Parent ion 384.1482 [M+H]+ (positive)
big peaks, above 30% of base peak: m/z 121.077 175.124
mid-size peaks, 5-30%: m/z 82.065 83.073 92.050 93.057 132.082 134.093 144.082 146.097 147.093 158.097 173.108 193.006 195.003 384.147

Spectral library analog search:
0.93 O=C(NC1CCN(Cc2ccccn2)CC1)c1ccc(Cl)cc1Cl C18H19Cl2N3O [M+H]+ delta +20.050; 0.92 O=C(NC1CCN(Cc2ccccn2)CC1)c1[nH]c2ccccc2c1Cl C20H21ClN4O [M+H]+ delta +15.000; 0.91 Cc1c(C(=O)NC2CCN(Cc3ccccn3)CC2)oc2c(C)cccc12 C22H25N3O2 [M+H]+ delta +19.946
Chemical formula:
C21H22ClN3O2
Annotation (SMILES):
Cc1c(C(=O)NC2CCN(Cc3ccccn3)CC2)oc2c(Cl)cccc12
Which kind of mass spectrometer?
Bruker timsTOF Pro 2
Collision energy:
40 eV
Collision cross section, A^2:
197.2
